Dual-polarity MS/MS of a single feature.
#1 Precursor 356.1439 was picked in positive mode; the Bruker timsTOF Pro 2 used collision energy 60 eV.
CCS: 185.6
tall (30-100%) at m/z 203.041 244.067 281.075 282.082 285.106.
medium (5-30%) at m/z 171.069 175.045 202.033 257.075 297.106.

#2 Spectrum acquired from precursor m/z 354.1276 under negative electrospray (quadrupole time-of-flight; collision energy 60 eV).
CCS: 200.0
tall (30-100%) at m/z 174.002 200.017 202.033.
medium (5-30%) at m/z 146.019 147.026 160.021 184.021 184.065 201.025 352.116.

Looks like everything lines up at 355.1366 from 356.1439 as [M+H]+, 355.1349 from 354.1276 as [M-H]- neutral.
What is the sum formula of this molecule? C19H21N3O2S. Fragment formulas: from the [M-H]- precursor, 201.025 C11H7NOS-, 200.017 C11H6NOS-, 174.002 C9H4NOS-. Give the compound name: 6-[2-(1-acetylpiperidin-3-yl)-1,3-thiazol-4-yl]-1,2,3,4-tetrahydroquinolin-2-one. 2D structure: CC(=O)N1CCCC(c2nc(-c3ccc4c(c3)CCC(=O)N4)cs2)C1.
